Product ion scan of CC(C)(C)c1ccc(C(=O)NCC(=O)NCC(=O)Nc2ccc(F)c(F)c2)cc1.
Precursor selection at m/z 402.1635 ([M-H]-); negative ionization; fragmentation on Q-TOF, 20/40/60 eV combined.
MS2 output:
mz 402.1636, i 100, id C21H22F2N3O3-
mz 185.0534, i 79, id C8H7F2N2O-
mz 128.0324, i 47, id C6H4F2N-
mz 176.1081, i 13, id C11H14NO-
mz 216.1031, i 7, id C13H14NO2-
mz 273.1254, i 6, id C15H17N2O3-
mz 229.1348, i 4, id C14H17N2O-
